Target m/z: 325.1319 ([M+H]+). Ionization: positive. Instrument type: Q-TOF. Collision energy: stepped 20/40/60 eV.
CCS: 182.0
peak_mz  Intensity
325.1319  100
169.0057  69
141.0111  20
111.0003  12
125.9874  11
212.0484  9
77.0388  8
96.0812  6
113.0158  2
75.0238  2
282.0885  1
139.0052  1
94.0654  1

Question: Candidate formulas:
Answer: C15H13FN8 (-0.3 ppm), C11H18F2N4O5 (+0.3 ppm), C16H21ClN2O3 (+1.7 ppm), C12H22F2N4S2 (-2.4 ppm); 49 CHNOPSFCl formulas within 10 ppm
Question: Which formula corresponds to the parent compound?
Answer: C16H21ClN2O3
Question: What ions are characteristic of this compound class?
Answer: 77.0388 = phenyl
Question: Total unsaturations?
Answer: 7
Question: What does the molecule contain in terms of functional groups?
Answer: amide; methoxy; tertiary amine; benzene ring; piperidine; morpholine; aryl chloride
Question: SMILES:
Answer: COc1cc(C(=O)N2CCOC3CCN(C)CC32)ccc1Cl
